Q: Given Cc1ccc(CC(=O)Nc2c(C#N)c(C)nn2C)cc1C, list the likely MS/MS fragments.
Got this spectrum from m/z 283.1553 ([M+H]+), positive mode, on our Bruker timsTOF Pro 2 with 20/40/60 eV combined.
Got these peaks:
strong (>30%): 137.083
medium (5-30%): 119.086 122.059
weak (<5%): 91.055 121.051 283.156
